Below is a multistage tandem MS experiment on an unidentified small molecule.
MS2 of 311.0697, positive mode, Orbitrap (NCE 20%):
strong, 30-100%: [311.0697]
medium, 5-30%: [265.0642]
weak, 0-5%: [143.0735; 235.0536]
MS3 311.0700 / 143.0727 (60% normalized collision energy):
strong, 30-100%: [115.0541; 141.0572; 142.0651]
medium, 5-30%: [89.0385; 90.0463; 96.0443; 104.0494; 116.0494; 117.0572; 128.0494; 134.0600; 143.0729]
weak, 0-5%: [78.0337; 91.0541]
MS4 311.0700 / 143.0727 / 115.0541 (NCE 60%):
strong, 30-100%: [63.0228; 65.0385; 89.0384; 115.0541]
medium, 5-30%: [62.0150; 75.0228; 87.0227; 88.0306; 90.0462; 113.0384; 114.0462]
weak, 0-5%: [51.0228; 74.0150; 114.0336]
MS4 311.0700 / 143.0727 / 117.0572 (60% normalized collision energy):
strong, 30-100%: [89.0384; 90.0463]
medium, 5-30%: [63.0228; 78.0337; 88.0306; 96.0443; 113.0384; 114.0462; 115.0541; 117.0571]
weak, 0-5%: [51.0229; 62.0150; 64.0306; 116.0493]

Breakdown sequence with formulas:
C13H15N2O5S+, minus C3H6NO5S gives C10H9N+, minus CH2N gives C9H7+
C13H15N2O5S+, minus C3H6NO5S gives C10H9N+, minus C2H2 gives C8H7N+
Precursor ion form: [M+H]+. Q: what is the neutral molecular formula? C13H14N2O5S. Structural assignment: Cc1ccc(S(=O)(=O)NCC(O)C(=O)O)c2cccnc12. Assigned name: (2S)-2-hydroxy-3-(8-methylquinoline-5-sulfonamido)propanoic acid.
